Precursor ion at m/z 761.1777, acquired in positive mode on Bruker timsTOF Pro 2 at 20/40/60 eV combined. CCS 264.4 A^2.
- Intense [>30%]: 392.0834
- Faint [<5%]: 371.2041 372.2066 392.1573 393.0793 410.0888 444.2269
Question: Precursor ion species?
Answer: [2M+Na]+
Question: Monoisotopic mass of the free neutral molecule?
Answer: 369.0936
Question: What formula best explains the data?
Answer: C16H14F3N3O4
